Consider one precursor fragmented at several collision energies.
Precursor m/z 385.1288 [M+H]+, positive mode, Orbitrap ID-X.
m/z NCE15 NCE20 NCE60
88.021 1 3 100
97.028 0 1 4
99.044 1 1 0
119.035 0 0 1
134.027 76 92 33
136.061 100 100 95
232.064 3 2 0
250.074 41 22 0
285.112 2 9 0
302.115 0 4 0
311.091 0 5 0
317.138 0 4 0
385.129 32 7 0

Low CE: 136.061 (C5H6N5+) most intense. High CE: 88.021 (C3H6NS+) most intense.
fragments	250.074 C9H16NO5S+; 136.061 C5H6N5+; 134.027 C4H8NO2S+; 88.021 C3H6NS+
formula	C14H20N6O5S
class	5-deoxyribonucleosides / 5-deoxy-5-thionucleosides
np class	Carbohydrates; Nucleosides
name	S-adenosylhomocysteine
smiles	Nc1ncnc2c1ncn2C1OC(CSCCC(N)C(=O)O)C(O)C1O
reported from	Homo sapiens, Arabidopsis thaliana
